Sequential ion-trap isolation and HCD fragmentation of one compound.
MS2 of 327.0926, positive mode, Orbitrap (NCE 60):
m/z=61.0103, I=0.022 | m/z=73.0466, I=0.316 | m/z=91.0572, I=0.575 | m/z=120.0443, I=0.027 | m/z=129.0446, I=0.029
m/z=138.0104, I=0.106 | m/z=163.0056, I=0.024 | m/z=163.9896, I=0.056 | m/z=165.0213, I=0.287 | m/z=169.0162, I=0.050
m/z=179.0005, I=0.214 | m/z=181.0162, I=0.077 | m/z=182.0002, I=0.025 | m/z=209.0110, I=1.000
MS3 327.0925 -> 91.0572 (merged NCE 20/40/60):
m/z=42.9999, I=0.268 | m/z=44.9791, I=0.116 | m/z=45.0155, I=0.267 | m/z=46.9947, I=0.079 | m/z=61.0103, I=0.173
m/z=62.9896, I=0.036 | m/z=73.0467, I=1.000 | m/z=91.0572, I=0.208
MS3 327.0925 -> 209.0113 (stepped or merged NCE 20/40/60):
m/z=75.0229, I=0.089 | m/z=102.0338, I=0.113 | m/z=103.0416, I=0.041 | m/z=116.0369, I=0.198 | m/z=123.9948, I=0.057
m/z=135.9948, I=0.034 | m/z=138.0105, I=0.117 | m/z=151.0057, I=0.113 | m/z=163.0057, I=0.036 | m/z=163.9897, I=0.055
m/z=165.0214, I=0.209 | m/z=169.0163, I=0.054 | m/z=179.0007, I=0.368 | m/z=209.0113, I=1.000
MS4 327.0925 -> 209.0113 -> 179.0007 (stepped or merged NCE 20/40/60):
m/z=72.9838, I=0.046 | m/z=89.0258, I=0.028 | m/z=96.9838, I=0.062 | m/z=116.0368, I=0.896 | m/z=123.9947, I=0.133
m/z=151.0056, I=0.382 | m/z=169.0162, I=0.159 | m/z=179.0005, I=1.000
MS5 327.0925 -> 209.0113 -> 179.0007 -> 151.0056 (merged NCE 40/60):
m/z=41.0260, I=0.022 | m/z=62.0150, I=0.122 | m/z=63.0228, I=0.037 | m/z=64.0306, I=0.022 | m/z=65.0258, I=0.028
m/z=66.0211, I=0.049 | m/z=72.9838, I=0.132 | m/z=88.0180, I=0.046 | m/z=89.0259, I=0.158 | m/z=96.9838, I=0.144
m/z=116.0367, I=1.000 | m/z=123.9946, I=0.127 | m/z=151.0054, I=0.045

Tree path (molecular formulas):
C14H20ClN2O3Si+ -(C5H14OSi)-> C9H6ClN2O2+ -(CH2O)-> C8H4ClN2O+ -(CO)-> C7H4ClN2+
{"adduct": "[M+H]+", "formula": "C14H19ClN2O3Si", "smiles": "OC(=O)c1cnc2c(ccn2COCC[Si](C)(C)C)c1Cl"}
